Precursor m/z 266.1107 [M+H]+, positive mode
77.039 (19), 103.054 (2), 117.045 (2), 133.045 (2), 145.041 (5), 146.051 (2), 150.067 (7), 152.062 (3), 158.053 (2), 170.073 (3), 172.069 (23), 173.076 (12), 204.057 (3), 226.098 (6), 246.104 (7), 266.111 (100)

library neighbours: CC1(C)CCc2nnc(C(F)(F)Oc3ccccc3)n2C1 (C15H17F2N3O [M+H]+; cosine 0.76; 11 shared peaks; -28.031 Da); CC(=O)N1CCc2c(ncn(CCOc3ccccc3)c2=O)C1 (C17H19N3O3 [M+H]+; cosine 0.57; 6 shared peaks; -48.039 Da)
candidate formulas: C13H13F2N3O (+2.8 ppm), C16H12FN3 (+7.2 ppm), C8H16FN5O2S (+9.6 ppm); 17 CHNOPSFCl formulas within 10 ppm
formula: C13H13F2N3O
precursor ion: C13H14F2N3O+
fragments: 246.104 C13H13FN3O+, 226.098 C13H12N3O+, 172.069 C7H8F2N3+, 150.067 C7H8N3O+, 77.039 C6H5+
neutral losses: FH (hydrogen fluoride) to 246.104
name: 3-[difluoro(phenoxy)methyl]-5H,6H,7H,8H-[1,2,4]triazolo[4,3-a]pyridine
smiles: FC(F)(Oc1ccccc1)c1nnc2n1CCCC2
instrument: Bruker timsTOF Pro 2
collision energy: stepped 20/40/60 eV
ccs: 156.8
